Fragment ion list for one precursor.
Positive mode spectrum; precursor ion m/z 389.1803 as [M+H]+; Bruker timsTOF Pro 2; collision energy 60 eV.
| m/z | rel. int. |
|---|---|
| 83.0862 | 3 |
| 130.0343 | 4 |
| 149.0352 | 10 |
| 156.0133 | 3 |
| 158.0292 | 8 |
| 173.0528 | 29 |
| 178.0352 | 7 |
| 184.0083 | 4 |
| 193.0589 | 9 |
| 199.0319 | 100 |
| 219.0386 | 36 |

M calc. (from [M+H]+): 389.1803 - 1.0073 = 388.1730 Da
Accurate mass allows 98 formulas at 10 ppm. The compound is C17H23F3N4O3 (+2.1 ppm, 7 rings plus double bonds).
Main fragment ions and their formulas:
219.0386 C8H6F3N2O2+, loss of C9H18N2O
199.0319 C8H5F2N2O2+, loss of C9H19FN2O
193.0589 C7H8F3N2O+, loss of C10H16N2O2
184.0083 C7H2F2N2O2+, loss of C10H22FN2O
178.0352 C6H5F3N2O+, loss of C11H19N2O2
83.0862 C6H11+, loss of C11H13F3N4O3
Each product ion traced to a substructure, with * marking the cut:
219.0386 *C(=O)Nc1cnc(C(F)(F)F)cc1OC
193.0589 *Nc1cnc(C(F)(F)F)cc1OC
178.0352 *Nc1cnc(C(F)(F)F)cc1O*
83.0862 *C1CCCCC1
Identified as COc1cc(C(F)(F)F)ncc1NC(=O)NCCC(=O)NC1CCCCC1 (molecular formula C17H23F3N4O3).
